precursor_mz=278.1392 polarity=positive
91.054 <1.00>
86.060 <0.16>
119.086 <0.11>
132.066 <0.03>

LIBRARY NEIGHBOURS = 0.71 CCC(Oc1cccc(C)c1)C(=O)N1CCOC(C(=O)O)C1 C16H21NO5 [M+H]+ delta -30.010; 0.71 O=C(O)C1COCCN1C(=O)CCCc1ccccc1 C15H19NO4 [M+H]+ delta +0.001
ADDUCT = [M+H]+
FORMULA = C15H19NO4
FRAGMENTS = 119.086 C9H11+, 91.054 C7H7+, 86.060 C4H8NO+
NAME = 4-(2-phenylbutanoyl)morpholine-3-carboxylic acid
SMILES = CCC(C(=O)N1CCOCC1C(=O)O)c1ccccc1
INSTRUMENT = Bruker timsTOF Pro 2
COLLISION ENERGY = 40 eV
CCS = 160.4
